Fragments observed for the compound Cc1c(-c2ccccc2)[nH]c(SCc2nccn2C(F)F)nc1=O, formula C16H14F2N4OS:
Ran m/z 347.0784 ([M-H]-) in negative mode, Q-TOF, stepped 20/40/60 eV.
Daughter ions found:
347.0789 100
307.0666 25
297.0818 4
275.0945 8
263.0943 12
217.0444 42
215.0287 11
185.0715 4
CCS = 179.4
